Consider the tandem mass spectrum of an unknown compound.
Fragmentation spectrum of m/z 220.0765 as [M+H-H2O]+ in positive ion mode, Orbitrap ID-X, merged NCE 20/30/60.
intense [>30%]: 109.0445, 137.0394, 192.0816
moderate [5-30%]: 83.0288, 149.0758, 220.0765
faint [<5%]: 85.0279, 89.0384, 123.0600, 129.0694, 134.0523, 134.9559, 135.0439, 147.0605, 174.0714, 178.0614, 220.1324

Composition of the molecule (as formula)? C12H12FNO3
Structure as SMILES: Cc1ccc(F)c(C(=O)NC2(C(=O)O)CC2)c1
